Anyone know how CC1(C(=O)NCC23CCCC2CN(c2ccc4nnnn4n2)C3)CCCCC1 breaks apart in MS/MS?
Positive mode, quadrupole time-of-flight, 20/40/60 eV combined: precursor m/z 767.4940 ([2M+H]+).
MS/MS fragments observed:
[97.102,3]
[263.212,2]
[328.240,20]
[384.252,100]
CCS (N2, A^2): 279.4
